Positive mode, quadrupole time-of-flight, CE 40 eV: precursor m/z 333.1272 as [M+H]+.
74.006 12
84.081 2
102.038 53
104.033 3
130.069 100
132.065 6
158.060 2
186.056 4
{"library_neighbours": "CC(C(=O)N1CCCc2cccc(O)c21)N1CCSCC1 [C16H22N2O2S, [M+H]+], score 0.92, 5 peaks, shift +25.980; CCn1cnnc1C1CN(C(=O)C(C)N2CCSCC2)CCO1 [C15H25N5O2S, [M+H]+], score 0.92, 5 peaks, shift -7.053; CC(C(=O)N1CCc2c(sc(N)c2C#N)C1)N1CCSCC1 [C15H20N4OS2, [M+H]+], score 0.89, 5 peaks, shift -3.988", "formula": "C17H20N2O3S", "groups": "ester, tertiary amine, thioether, benzene ring", "smiles": "c1ccccc1-c1oc(C)nc1C(=O)OCCN1CCSCC1"}
